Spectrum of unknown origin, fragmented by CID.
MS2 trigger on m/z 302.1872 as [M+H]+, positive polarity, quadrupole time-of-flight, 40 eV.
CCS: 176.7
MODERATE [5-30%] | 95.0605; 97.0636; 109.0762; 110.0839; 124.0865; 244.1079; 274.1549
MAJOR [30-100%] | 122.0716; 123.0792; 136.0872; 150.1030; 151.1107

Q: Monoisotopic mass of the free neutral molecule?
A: 301.1790
Q: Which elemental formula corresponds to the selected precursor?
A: C17H24N3O2+
Q: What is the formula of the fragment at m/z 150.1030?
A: C8H12N3+
Q: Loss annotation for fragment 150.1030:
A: C9H12O2
Q: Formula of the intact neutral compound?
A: C17H23N3O2
Q: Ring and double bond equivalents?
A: 8
Q: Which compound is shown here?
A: 3-cyclobutyl-5-[(4-ethyl-2-methoxyphenoxy)methyl]-4-methyl-4H-1,2,4-triazole
Q: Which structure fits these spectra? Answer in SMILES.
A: CCc1ccc(OCc2nnc(C3CCC3)n2C)c(OC)c1
